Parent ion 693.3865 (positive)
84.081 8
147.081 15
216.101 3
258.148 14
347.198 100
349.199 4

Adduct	[2M+H]+
Formula	C19H26N2O4
Smiles	Cc1cc2c(cc1C)C(C(=O)N1CCC(N(C)CC(=O)O)CC1)CO2
Instrument	Bruker timsTOF Pro 2
Collision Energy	stepped 20/40/60 eV
Ccs	250.3
